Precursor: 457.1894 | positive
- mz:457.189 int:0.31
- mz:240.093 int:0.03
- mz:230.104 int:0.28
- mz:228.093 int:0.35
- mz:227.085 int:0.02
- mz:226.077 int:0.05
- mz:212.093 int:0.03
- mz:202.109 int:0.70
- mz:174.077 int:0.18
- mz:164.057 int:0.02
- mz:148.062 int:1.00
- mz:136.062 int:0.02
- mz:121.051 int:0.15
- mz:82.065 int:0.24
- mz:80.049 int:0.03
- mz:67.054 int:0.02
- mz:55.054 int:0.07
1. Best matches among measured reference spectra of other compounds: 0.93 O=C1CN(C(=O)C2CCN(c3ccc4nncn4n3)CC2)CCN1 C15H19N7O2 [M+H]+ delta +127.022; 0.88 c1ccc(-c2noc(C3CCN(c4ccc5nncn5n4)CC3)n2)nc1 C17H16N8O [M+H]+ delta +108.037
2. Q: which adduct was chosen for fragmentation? [M+H]+
3. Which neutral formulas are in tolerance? C24H21FN8O (-0.2 ppm), C15H33Cl2F3N6S (+1.0 ppm), C13H32ClF3N8S2 (-2.4 ppm), C19H31ClF2N2O6 (-3.8 ppm); 115 CHNOPSFCl formulas within 5 ppm
4. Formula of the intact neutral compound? C24H21FN8O
5. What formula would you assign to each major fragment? 230.104 C11H12N5O+; 228.093 C13H11FN3+; 202.109 C10H12N5+; 174.077 C8H8N5+; 148.062 C6H6N5+; 121.051 C5H5N4+; 82.065 C5H8N+; 55.054 C4H7+
6. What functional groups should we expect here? amide; benzene ring; piperidine; imidazole; aryl fluoride
7. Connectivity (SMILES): O=C(Nc1ccc2nc(-c3cccc(F)c3)[nH]c2c1)C1CCN(c2ccc3nncn3n2)CC1
8. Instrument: Orbitrap ID-X
9. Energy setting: stepped or merged NCE 20/45/60
